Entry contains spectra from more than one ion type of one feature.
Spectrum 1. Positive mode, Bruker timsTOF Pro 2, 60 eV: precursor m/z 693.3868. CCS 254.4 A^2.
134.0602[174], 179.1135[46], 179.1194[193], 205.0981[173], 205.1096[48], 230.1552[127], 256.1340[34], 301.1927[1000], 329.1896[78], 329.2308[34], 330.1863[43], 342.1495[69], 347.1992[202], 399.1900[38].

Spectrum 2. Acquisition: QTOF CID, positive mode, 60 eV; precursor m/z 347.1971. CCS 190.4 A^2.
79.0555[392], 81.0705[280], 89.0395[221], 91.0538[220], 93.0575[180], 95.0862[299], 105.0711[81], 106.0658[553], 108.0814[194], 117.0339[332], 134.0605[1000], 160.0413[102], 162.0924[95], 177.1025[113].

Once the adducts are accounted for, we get 346.1898 from 693.3868 as [2M+H]+, 346.1898 from 347.1971 as [M+H]+.
{"formula": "C19H26N2O4", "fragments": "from the [2M+H]+ precursor, 301.1927 C18H25N2O2+; 230.1552 C15H20NO+; 205.0981 C11H13N2O2+; 179.1194 C10H15N2O+; 134.0602 C8H8NO+", "smiles": "CCNC(=O)c1ccc(NC(=O)CC2(C(=O)O)CCCCC2)c(C)c1"}
